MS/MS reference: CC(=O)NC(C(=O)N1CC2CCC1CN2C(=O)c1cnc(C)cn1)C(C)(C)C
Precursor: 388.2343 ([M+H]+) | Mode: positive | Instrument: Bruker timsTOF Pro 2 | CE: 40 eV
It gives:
[233.140:1000]
[86.097:840]
[128.108:714]
[215.130:572]
[96.081:372]
[216.114:344]
[121.040:97]
[79.055:55]
[93.045:53]
[190.100:29]
[150.064:29]
[68.050:26]
[188.081:23]
[188.087:23]
